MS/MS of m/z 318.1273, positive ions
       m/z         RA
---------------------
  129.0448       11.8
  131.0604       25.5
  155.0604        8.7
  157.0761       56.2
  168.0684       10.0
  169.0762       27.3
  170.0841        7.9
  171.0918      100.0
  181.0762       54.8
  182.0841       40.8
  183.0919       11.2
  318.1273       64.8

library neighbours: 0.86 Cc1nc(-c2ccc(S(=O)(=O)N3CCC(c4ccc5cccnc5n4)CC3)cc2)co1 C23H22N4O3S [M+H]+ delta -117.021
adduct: [M+H]+
formula: C16H19N3O2S
groups: sulfonamide; pyridine; piperidine
smiles: O=S(=O)(C1CC1)N1CCC(c2ccc3cccnc3n2)CC1
name: 2-[1-(cyclopropanesulfonyl)piperidin-4-yl]-1,8-naphthyridine
instrument: Orbitrap ID-X, MSn scans merged into one pseudo-MS2
collision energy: stepped or merged NCE 20/40/45/60
